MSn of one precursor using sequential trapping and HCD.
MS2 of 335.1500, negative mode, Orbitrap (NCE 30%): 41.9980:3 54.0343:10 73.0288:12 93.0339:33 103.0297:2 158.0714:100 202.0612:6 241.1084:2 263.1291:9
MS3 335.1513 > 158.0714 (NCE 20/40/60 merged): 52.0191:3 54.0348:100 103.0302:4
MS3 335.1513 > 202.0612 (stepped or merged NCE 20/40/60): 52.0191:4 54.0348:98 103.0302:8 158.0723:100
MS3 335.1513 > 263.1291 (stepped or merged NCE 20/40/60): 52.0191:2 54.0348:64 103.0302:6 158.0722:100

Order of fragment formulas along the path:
C19H19N4O2- -(C10H11NO2)-> C9H8N3-
C19H19N4O2- -(C3H4O2)-> C16H15N4-
Adduct: [M-H]-
Formula: C19H20N4O2
Smiles: CC(Oc1ccccc1)C(=O)NCc1cc(-c2ccncc2)nn1C
